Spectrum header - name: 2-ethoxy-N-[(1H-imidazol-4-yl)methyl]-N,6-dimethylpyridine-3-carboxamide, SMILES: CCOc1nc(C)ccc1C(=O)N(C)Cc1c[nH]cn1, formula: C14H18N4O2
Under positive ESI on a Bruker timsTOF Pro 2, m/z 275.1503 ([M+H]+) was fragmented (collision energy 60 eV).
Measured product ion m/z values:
high, > 30 %:
80.050, 108.045, 136.040
mid, 5–30 %:
81.046, 92.050
low, ≤ 5 %:
65.039, 81.034, 91.055, 94.065, 120.045, 122.060, 126.055, 138.056
